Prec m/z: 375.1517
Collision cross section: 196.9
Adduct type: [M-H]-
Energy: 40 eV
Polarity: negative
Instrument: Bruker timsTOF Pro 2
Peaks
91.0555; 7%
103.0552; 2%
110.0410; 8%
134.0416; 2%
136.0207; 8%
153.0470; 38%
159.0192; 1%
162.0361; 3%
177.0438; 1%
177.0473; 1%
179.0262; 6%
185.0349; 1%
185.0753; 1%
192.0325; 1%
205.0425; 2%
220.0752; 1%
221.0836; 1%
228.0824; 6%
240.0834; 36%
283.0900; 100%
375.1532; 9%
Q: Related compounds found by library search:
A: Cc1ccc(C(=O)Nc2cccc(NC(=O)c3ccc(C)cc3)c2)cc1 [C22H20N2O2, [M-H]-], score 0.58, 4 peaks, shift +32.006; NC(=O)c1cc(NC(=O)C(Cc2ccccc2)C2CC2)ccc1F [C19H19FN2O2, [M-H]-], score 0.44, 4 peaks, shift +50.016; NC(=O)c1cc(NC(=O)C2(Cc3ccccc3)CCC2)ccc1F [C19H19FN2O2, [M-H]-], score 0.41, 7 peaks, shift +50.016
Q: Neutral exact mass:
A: 376.1587
Q: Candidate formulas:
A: C23H21FN2O2 (+0.7 ppm), C15H20N8O4 (-4.7 ppm), C20H25ClN2O3 (+9.6 ppm), C28H21F (-10.0 ppm); 98 CHNOPSFCl formulas within 10 ppm
Q: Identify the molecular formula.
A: C23H21FN2O2
Q: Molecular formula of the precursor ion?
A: C23H20FN2O2-
Q: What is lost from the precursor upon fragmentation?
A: C7H8 (toluene) to 283.0900
Q: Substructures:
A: amide, benzene ring, aryl fluoride
Q: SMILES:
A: NC(=O)c1cc(NC(=O)C(Cc2ccccc2)Cc2ccccc2)ccc1F
